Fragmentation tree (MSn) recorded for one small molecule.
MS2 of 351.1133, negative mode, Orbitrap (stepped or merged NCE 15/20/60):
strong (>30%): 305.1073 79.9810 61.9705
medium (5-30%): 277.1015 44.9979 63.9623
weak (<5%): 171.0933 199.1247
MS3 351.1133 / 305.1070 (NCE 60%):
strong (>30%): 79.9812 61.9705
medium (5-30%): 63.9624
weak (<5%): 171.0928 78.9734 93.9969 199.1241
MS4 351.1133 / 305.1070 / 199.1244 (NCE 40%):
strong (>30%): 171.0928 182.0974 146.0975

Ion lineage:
C15H19N4O4S-, minus CH2O2 gives C14H17N4O2S-
1. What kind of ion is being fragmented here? [M+HCOO]-
2. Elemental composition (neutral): C14H18N4O2S
3. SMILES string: NS(=O)(=O)CCc1cn(-c2cccc3c2CCCC3)nn1
